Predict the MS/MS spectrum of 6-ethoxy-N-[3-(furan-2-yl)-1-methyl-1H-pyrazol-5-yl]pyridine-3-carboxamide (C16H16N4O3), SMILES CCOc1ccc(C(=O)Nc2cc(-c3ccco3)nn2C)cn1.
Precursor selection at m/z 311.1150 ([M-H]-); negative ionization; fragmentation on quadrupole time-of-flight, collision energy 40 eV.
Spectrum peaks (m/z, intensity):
[76.0197, 8] C5H2N-
[93.0219, 4]
[94.0303, 40] C5H4NO-
[110.0259, 4]
[122.0612, 15] C7H8NO-
[174.0320, 3] C8H4N3O2-
[188.0456, 7] C9H6N3O2-
[190.0603, 2]
[238.0636, 5] C13H8N3O2-
[239.0589, 2] C12H7N4O2-
[240.0772, 13]
[253.0731, 100] C13H9N4O2-
[281.0685, 64] C14H9N4O3-
[283.0843, 47] C14H11N4O3-
[311.1175, 5] C16H15N4O3-
CCS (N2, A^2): 181.6
